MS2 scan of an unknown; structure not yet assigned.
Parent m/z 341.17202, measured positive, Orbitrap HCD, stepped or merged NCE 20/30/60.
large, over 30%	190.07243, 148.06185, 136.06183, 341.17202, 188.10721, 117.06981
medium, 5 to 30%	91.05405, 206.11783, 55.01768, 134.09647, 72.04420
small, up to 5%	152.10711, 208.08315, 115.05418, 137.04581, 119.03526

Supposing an [M+H]+ ion, M works out to 341.17202 - 1.0073 = 340.1647 Da.
Q: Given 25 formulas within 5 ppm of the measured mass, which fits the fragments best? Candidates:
C17H20N6O2 -0.1 ppm, 100%
C12H21ClN10 +2.4 ppm, 90%
C14H21FN6O3 -3.4 ppm, 100%
C15H25N4O3P -4.9 ppm, 39%
Equal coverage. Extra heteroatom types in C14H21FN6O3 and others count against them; C17H20N6O2 stands (-0.1 ppm, RDBE 11).
Which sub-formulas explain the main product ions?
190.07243 C8H8N5O+, loss of C9H13NO
188.10721 C12H14NO+, loss of C5H7N5O
148.06185 C6H6N5+, loss of C11H15NO2
136.06183 C5H6N5+, loss of C12H15NO2; protonated adenine
117.06981 C9H9+, loss of C8H12N6O2
The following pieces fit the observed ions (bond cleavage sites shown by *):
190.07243 *C(=O)CCNc1ncnc2nc[nH]c12
188.10721 *CCC(=O)NC(C*)Cc1ccccc1
148.06185 *CNc1ncnc2nc[nH]c12
136.06183 *Nc1ncnc2nc[nH]c12
With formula C17H20N6O2, the structure that explains the spectrum is O=C(CCNc1ncnc2nc[nH]c12)NC(CO)Cc1ccccc1.
